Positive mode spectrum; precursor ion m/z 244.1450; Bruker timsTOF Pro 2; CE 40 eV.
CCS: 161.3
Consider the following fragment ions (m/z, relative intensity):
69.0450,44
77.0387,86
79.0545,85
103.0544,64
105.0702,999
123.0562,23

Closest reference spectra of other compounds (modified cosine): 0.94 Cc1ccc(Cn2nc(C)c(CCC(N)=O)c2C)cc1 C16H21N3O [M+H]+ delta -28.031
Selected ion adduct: [M+H]+
Monoisotopic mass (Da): 243.1372
Formula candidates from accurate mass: C14H17N3O (+2.3 ppm), C11H18FN3O2 (-2.4 ppm), C8H19F2N3O3 (-7.1 ppm), C7H14FN9 (+8.7 ppm); 8 CHNOPSFCl formulas within 10 ppm
State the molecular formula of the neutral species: C14H17N3O
Structural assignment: Cc1cccc(CNC(=O)CCn2cccn2)c1
